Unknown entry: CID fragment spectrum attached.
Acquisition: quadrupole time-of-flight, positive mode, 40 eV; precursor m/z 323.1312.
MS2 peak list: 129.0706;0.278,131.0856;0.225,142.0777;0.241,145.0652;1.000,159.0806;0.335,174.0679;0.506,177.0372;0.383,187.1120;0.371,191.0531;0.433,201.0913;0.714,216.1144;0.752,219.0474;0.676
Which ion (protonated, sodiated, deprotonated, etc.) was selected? [M+H]+
Give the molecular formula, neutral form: C17H22O4S
Resolved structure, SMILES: Cc1cc2oc(=O)cc(CSCC(O)CO)c2cc1C(C)C
